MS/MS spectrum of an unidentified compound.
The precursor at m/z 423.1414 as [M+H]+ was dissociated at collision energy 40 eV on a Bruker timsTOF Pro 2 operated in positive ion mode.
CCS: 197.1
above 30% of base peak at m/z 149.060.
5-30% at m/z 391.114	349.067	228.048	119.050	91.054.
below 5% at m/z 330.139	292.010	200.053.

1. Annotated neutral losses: CH4O (methanol) to 391.114
2. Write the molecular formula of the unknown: C20H26N2O4S2
3. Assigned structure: COC(=O)c1cccc(CSc2ccc(S(=O)(=O)N(C(C)C)C(C)C)cn2)c1
